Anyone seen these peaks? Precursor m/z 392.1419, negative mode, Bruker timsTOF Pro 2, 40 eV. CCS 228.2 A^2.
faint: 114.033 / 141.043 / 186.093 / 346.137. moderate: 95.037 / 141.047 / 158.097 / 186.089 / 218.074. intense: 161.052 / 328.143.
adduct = [M-H]-
candidate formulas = C16H28ClN3O4S (+0.7 ppm), C22H20FN3O3 (+0.8 ppm), C13H23N5O9 (-1.0 ppm), C18H16FN9O (+7.6 ppm); 122 CHNOPSFCl formulas within 10 ppm
formula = C22H20FN3O3
fragments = 328.143 C21H18N3O-; 218.074 C11H9FN3O-; 161.052 C9H6FN2-; 158.097 C11H12N-; 95.037 C5H5NO-
smiles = O=C(c1ccc(-n2cccn2)c(F)c1)N1CCC(C(=O)O)(c2ccccc2)CC1
